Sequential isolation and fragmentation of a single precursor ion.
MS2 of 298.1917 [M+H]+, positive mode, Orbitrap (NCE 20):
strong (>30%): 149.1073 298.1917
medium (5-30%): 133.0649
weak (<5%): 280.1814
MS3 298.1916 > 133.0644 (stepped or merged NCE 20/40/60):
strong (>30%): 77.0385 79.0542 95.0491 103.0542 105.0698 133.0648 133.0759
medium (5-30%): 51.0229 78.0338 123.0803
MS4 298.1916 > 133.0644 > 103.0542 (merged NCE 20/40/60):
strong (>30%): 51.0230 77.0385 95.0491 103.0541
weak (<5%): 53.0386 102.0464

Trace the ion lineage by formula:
C18H24N3O+ -(C9H15N3)-> C9H9O+ -(CH2O)-> C8H7+
State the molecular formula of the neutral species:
C18H23N3O
Output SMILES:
C1CC(CNC(=O)c2cc(C)ccc2C)c2nc(C)cn2C1
